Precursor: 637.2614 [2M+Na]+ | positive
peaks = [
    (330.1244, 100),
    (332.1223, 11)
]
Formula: C15H21N3O2S
Instrument: Bruker timsTOF Pro 2
Collision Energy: 60 eV
Ccs: 239.3
